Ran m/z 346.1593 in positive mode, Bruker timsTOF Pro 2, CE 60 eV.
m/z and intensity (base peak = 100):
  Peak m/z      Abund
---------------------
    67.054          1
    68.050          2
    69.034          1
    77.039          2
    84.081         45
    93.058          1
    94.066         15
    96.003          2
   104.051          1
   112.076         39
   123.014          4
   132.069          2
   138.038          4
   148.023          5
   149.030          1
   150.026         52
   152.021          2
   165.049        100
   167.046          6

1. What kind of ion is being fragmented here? [M+H]+
2. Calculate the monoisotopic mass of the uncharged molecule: 345.1511
3. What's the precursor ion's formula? C18H24N3O2S+
4. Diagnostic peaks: 84.081 = tetrahydropyridinium (piperidine type), 77.039 = phenyl
5. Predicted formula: C18H23N3O2S
6. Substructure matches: amide; benzene ring; piperidine; thiazole
7. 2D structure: CCCC(=O)N1CCC(C(=O)N=c2sc3ccccc3n2C)CC1
